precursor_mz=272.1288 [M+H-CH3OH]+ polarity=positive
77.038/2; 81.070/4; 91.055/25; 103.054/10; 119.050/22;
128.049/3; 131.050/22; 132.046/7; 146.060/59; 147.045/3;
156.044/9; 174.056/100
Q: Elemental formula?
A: C17H21NO4
Q: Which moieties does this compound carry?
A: amide, methoxy, benzene ring, furan
Q: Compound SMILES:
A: COCc1c(C(=O)NC2(C)CCOCC2)oc2ccccc12
Q: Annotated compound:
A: 3-(methoxymethyl)-N-(4-methyloxan-4-yl)-1-benzofuran-2-carboxamide
Q: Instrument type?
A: Bruker timsTOF Pro 2
Q: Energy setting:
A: 40 eV
Q: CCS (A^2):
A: 163.9
